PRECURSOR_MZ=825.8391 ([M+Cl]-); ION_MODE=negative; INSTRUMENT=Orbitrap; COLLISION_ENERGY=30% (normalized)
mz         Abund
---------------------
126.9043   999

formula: C18H24I3N3O8
class: Benzene and substituted derivatives / Benzoic acids and derivatives
name: ioxilan
smiles: CC(=O)N(CC(O)CO)c1c(I)c(C(=O)NCCO)c(I)c(C(=O)NCC(O)CO)c1I
